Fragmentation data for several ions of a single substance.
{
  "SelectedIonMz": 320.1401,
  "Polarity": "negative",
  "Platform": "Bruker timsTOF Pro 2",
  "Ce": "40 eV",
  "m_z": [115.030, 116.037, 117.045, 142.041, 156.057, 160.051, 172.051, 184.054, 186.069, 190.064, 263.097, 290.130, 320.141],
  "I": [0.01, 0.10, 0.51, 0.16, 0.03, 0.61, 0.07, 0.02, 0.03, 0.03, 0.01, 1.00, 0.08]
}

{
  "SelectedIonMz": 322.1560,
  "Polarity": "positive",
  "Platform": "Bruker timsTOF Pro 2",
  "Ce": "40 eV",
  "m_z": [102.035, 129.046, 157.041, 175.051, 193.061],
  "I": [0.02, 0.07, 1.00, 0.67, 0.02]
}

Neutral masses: 321.1474 from 320.1401 as [M-H]-, 321.1487 from 322.1560 as [M+H]+.
Give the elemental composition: C19H19N3O2
What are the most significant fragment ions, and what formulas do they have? from the [M-H]- precursor, 290.130 C18H16N3O-, 160.051 C8H6N3O-, 142.041 C8H4N3-, 117.045 C7H5N2-, 116.037 C7H4N2-
Propose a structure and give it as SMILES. O=C(c1cccc2[nH]c(CO)nc12)N1CCC(c2ccccc2)C1
